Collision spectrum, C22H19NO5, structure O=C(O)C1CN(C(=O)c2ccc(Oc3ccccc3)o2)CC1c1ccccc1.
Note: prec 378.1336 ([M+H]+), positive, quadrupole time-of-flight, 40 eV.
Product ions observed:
(77.039, 5%) "C6H5+", (103.055, 3%) "C8H7+", (129.070, 4%) "C10H9+", (131.050, 13%) "C9H7O+", (187.040, 100%) "C11H7O3+"
Ion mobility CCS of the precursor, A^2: 194.4
